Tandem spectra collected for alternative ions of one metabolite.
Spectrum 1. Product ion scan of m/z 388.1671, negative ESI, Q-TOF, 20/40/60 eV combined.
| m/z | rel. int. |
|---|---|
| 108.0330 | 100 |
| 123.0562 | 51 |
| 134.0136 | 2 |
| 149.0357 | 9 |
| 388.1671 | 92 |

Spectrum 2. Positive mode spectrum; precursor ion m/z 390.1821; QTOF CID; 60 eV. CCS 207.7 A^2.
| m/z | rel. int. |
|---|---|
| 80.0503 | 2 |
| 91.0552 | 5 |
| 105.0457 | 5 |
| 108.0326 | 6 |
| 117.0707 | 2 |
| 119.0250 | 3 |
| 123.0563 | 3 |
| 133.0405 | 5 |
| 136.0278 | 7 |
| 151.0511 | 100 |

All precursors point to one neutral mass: 389.1744 from 388.1671 as [M-H]-, 389.1748 from 390.1821 as [M+H]+.
What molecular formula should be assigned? C23H23N3O3
Peak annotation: from the [M+H]+ precursor, 151.0511 C7H7N2O2+, 136.0278 C6H4N2O2+, 133.0405 C7H5N2O+, 108.0326 C5H4N2O+, 91.0552 C7H7+
Please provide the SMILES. c1(NC(=O)C(=O)NC(CCc2ccccc2)c2ccccc2)ccc(=O)n(C)c1
